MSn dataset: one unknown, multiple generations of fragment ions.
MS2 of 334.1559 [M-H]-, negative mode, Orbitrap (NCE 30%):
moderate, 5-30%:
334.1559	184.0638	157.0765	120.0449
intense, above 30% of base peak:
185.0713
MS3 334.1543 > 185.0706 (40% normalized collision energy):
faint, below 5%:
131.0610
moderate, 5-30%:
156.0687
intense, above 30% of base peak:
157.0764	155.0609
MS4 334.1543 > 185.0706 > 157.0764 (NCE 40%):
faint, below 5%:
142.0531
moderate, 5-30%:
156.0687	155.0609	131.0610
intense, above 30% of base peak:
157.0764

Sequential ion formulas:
C20H20N3O2- -(C9H11NO)-> C11H9N2O- -(CO)-> C10H9N2-
formula: C20H21N3O2
smiles: CCOc1ccc(N2CC(c3nc4ccc(C)cc4[nH]3)CC2=O)cc1
